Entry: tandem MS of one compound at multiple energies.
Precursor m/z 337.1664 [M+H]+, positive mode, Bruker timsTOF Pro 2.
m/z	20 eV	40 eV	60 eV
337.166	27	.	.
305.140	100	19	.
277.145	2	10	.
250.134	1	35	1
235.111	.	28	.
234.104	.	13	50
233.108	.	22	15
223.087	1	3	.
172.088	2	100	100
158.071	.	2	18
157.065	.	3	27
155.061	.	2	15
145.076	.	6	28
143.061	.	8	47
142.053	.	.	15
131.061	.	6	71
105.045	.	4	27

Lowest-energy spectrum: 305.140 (C18H17N4O+) on top. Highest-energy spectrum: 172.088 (C10H10N3+) on top.
1. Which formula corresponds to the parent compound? C19H20N4O2
2. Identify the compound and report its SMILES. COC(=O)c1cc(NCc2cn(C)nc2-c2cccnc2)ccc1C
3. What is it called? methyl 2-methyl-5-({[1-methyl-3-(pyridin-3-yl)-1H-pyrazol-4-yl]methyl}amino)benzoate
